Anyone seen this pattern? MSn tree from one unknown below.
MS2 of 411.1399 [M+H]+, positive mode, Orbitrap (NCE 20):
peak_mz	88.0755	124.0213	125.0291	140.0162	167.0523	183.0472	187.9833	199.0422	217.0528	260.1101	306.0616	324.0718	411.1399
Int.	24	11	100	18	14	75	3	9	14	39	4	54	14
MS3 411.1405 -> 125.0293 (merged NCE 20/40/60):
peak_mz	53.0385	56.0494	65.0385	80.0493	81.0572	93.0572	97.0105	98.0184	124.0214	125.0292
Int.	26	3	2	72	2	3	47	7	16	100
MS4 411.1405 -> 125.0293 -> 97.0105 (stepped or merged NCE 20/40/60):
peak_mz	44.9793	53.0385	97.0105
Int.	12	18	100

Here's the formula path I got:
C19H27N2O4S2+ -(C13H20NO4S)-> C6H7NS+ -(CH2N)-> C5H5S+
Deduce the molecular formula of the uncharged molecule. C19H26N2O4S2
Best-matching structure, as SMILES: O(C)c1cc(C)c(C)cc1S(=O)(=O)NCC(c1cccs1)N1CCOCC1
